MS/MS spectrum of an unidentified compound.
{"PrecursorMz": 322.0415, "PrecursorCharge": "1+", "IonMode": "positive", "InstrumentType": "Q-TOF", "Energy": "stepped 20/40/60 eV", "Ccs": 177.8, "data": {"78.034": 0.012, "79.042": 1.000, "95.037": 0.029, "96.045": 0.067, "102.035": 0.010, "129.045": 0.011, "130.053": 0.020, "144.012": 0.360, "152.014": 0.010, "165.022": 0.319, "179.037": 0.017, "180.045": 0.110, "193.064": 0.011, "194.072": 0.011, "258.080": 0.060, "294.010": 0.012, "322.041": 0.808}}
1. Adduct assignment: [M+H]+
2. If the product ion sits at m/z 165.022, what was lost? C6H7NO2S
3. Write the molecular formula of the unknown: C14H12ClN3O2S
4. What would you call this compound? N-(3-chloro-4-cyanophenyl)-N-ethylpyridine-3-sulfonamide
5. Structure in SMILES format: c1ccncc1S(=O)(=O)N(CC)c1ccc(C#N)c(Cl)c1
